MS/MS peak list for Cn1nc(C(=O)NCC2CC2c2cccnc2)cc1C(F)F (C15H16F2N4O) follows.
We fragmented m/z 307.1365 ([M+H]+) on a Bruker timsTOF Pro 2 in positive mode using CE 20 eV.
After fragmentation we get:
strong (>30%): 132.0811 307.1371
medium (5-30%): 120.0811 130.0656 159.0369 188.0634 287.1311
weak (<5%): 176.0635
Ion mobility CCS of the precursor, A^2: 175.7
